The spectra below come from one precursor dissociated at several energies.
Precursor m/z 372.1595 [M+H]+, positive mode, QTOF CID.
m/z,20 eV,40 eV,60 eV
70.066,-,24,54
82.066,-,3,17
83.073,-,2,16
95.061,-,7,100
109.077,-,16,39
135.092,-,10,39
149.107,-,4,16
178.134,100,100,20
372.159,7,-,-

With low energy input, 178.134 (C10H16N3+) is the prominent product ion; with high energy input, 95.061 (C5H7N2+) is.
1. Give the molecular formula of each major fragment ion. 178.134 C10H16N3+, 149.107 C9H13N2+, 135.092 C8H11N2+, 109.077 C6H9N2+, 95.061 C5H7N2+, 83.073 C5H9N+, 82.066 C5H8N+, 70.066 C4H8N+
2. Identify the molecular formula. C19H22ClN5O
3. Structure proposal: Cn1nccc1C1CCCN(CCc2nc(-c3ccc(Cl)cc3)no2)C1
